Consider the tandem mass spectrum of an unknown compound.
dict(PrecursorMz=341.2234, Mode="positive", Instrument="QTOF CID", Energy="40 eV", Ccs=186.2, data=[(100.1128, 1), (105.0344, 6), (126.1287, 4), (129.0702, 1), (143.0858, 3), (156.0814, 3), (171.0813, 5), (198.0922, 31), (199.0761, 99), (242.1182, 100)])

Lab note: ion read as [M+H]+, so M = 341.2234 - 1.0073 = 340.2161 Da.
With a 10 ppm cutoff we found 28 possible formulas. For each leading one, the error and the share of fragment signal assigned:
C21H28N2O2 +3.1 ppm, 100%
C11H26F2N8O2 +4.2 ppm, 97%
C16H29ClN6 +5.6 ppm, 97%
The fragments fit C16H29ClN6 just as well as C21H28N2O2, but the true formula is C21H28N2O2 (+3.1 ppm, RDBE 9).
Working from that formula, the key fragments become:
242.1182 C15H16NO2+, loss of C6H13N
199.0761 C13H11O2+, loss of C8H18N2
198.0922 C13H12NO+, loss of C8H17NO
171.0813 C12H11O+, loss of C9H18N2O
105.0344 C7H5O+, loss of C14H24N2O
Best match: Cc1oc(-c2ccccc2)c(C(=O)NCCN2CCCCC2C)c1C [C21H28N2O2]
